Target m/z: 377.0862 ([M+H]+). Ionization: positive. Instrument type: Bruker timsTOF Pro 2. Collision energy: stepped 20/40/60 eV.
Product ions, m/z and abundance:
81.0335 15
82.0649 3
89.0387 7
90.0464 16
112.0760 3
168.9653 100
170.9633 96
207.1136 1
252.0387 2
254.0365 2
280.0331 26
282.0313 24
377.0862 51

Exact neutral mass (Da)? 376.0786
Can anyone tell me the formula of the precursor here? C18H22BrN2O2+
To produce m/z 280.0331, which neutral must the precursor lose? C5H7NO
Neutral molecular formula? C18H21BrN2O2
Predicted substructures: amide, tertiary amine, benzene ring, piperidine, furan, aryl bromide
Compound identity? 1-[(4-bromophenyl)methyl]-N-[(furan-2-yl)methyl]piperidine-4-carboxamide
Translate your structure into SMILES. O=C(NCc1ccco1)C1CCN(Cc2ccc(Br)cc2)CC1
